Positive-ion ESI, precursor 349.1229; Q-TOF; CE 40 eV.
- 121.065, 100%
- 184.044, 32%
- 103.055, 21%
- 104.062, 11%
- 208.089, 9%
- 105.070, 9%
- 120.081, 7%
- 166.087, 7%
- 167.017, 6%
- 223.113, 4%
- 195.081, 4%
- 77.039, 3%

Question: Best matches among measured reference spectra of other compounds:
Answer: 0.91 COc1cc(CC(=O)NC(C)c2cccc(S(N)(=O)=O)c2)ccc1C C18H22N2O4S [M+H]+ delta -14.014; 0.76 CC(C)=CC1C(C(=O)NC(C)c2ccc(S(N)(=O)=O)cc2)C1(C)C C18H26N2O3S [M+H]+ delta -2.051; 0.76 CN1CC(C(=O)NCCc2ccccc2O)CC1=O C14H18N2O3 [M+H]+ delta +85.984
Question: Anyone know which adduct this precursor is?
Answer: [M+H]+
Question: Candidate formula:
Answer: C17H20N2O4S
Question: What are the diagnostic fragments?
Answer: 121.065 = methoxybenzyl, 77.039 = phenyl
Question: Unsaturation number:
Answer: 9
Question: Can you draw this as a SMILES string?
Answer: COc1ccc(CC(=O)NC(C)c2cccc(S(N)(=O)=O)c2)cc1
